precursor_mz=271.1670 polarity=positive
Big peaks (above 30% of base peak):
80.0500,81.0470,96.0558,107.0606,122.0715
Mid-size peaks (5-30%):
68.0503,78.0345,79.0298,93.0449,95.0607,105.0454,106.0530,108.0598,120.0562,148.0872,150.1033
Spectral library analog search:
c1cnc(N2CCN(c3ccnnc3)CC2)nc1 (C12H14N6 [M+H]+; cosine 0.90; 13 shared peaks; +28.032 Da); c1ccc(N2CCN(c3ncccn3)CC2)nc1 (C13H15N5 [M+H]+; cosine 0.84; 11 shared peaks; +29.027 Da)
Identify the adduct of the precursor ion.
[M+H]+
What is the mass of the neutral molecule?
270.1593
Formulas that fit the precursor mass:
C14H18N6 (+1.6 ppm), C11H19FN6O (-2.6 ppm), C18H22O2 (-8.4 ppm), C8H23ClN6O2 (+9.7 ppm); 13 CHNOPSFCl formulas within 10 ppm
Formula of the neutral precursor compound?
C14H18N6
What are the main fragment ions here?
122.0715 C6H8N3+; 107.0606 C6H7N2+; 96.0558 C4H6N3+
What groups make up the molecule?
piperazine
Write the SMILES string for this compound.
Cc1cnc(C)c(N2CCN(c3cccnn3)CC2)n1
Name:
2,5-dimethyl-3-[4-(pyridazin-3-yl)piperazin-1-yl]pyrazine
MS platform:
Bruker timsTOF Pro 2
Energy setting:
60 eV
Collision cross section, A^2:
165.7
